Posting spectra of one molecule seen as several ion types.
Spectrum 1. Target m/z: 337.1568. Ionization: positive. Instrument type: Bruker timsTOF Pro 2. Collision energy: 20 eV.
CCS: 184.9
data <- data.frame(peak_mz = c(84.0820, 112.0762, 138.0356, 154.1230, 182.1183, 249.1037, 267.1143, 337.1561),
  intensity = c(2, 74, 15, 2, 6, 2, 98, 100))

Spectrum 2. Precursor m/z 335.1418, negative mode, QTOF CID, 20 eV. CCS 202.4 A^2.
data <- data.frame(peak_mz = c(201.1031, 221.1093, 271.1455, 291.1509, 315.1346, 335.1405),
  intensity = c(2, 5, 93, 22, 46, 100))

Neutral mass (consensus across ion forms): 336.1495 from 337.1568 as [M+H]+, 336.1491 from 335.1418 as [M-H]-
Give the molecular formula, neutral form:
C17H21FN2O4
Fragment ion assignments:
from the [M+H]+ precursor, 267.1143 C13H16FN2O3+; 138.0356 C7H5FNO+; 112.0762 C6H10NO+
Structural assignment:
CC(C)C(=O)N1CCC(C(=O)Nc2ccc(C(=O)O)cc2F)CC1
